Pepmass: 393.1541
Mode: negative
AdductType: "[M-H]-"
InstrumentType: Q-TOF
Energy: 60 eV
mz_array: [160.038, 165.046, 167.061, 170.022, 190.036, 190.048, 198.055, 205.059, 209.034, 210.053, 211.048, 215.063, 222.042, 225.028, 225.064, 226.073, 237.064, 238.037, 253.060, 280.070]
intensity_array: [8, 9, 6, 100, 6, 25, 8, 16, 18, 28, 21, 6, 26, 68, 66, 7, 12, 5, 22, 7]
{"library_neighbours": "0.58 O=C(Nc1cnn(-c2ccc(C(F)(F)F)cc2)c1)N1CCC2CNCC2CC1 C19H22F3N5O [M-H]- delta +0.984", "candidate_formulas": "C19H21F3N4O2 (-0.7 ppm), C19H33Cl2O2P (+4.7 ppm), C15H17F3N10 (+6.1 ppm), C12H24ClFN10S (+8.9 ppm), C14H21F3N6O4 (+9.5 ppm); 121 CHNOPSFCl formulas within 10 ppm", "formula": "C19H21F3N4O2", "fragments": "253.060 C12H8F3N2O-, 237.064 C12H8F3N2-, 225.064 C11H8F3N2-, 222.042 C11H5F3N2-, 211.048 C10H6F3N2-, 210.053 C11H7F3N-, 209.034 C10H4F3N2-, 205.059 C11H7F2N2-", "smiles": "CCc1c(NC(=O)N2CC3(CCOC3)C2)cnn1-c1cccc(C(F)(F)F)c1", "name": "N-{5-ethyl-1-[3-(trifluoromethyl)phenyl]-1H-pyrazol-4-yl}-6-oxa-2-azaspiro[3.4]octane-2-carboxamide"}
